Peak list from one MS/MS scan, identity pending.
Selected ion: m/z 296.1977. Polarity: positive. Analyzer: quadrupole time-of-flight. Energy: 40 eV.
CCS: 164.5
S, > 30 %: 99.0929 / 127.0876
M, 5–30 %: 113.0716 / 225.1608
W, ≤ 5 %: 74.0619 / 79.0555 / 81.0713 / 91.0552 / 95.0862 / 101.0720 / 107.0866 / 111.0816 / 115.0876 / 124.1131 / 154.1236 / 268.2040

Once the [M+H]+ adduct is accounted for, M = 296.1977 - 1.0073 = 295.1904 Da.
Candidate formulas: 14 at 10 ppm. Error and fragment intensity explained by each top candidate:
C15H25N3O3 +2.8 ppm, 99%
C9H26N7O2P +6.3 ppm, 95%
C8H22FN9O2 +8.0 ppm, 95%
Highest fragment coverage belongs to C15H25N3O3, which deviates by +2.8 ppm and has RDBE 5.
Given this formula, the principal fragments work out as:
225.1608 C12H21N2O2+, loss of C3H5NO
127.0876 C6H11N2O+, loss of C9H15NO2
113.0716 C5H9N2O+, loss of C10H17NO2
101.0720 C4H9N2O+, loss of C11H17NO2
99.0929 C5H11N2+, loss of C10H15NO3
Output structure CN1CCN(CC(=O)NCC23CCCC2OCC3)CC1=O, formula C15H25N3O3.
